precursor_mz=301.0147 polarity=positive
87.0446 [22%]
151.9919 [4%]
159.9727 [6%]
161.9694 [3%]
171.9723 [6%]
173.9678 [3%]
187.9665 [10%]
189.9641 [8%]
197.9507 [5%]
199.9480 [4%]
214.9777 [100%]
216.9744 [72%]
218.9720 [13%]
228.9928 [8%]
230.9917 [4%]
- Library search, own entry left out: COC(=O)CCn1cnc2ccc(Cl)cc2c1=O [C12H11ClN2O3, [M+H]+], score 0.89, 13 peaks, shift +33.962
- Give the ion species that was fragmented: [M+H]+
- MolecularFormula: C12H10Cl2N2O3
- Assigned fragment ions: 228.9928 C9H7Cl2N2O+; 214.9777 C8H5Cl2N2O+; 87.0446 C4H7O2+
- Anyone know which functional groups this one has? ester; methoxy; benzene ring; pyrimidine; aryl chloride
- SMILES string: COC(=O)CCn1cnc2c(Cl)cc(Cl)cc2c1=O
- MS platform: Bruker timsTOF Pro 2
- Energy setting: 40 eV
- Collision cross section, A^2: 160.7
